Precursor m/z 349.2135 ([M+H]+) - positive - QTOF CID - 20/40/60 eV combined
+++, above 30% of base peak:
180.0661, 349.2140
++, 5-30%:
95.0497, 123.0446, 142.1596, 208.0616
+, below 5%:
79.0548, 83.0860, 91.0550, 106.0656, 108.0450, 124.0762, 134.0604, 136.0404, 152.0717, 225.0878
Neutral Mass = 348.2049
Precursor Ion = C19H29N2O4+
Fragments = 208.0616 C10H10NO4+, 180.0661 C9H10NO3+, 142.1596 C9H20N+, 123.0446 C7H7O2+, 95.0497 C6H7O+
Formula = C19H28N2O4
Rdbe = 7
Groups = amide, imide, long alkyl chain
Smiles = O=C(CN1C(=O)C2C3CCC(O3)C2C1=O)NCC1CCCCCCC1
